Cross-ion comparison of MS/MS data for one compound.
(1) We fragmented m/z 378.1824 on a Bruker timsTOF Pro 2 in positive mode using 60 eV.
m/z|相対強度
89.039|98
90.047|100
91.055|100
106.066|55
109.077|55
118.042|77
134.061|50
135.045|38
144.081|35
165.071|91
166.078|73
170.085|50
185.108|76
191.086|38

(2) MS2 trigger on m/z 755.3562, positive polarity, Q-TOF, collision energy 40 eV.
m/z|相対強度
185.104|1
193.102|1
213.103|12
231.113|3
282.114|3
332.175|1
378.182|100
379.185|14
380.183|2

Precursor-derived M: 377.1751 from 378.1824 as [M+H]+, 377.1745 from 755.3562 as [2M+H]+.
Q: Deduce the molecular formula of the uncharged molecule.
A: C22H23N3O3
Q: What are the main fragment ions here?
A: from the [2M+H]+ precursor, 378.182 C22H24N3O3+, 282.114 C17H16NO3+, 213.103 C13H13N2O+
Q: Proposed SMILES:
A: Cc1cc(C)n(Cc2cccc(C(=O)NC(Cc3ccccc3)C(=O)O)c2)n1
